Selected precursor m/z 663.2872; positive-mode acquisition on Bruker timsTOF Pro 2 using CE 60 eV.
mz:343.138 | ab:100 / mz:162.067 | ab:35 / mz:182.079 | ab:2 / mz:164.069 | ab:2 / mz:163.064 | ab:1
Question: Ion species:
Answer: [2M+Na]+
Question: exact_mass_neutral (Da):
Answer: 320.1485
Question: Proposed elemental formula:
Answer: C15H20N4O4
Question: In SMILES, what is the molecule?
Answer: CCC(C)C(=O)NCC(=O)OCCn1nc2ccccn2c1=O
Question: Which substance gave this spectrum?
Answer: 2-{3-oxo-2H,3H-[1,2,4]triazolo[4,3-a]pyridin-2-yl}ethyl 2-(2-methylbutanamido)acetate
